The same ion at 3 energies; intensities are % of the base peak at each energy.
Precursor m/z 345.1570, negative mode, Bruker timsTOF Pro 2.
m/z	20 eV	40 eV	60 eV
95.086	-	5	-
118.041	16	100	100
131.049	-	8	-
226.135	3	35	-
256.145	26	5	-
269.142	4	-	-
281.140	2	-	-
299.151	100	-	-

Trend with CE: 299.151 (C16H19N4O2-) dominant early, 118.041 (C6H4N3-) dominant late.
Q: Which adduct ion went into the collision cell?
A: [M+HCOO]-
Q: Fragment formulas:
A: 299.151 C16H19N4O2-, 256.145 C15H18N3O-, 226.135 C14H16N3-, 118.041 C6H4N3-
Q: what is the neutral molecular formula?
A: C16H20N4O2
Q: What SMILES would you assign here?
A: N1(c2ccnc(C#N)c2)CCC(C2OCCC2C(N)=O)CC1
